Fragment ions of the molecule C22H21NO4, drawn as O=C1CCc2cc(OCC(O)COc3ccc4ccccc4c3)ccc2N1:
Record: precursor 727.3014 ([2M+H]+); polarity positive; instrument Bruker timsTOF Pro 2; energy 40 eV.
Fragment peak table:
<pre>
> 183.0808  7 (C13H11O+)
> 202.0871  8 (C12H12NO2+)
> 220.0973  2 (C12H14NO3+)
> 364.1549  100 (C22H22NO4+)
</pre>
Collision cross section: 272.7
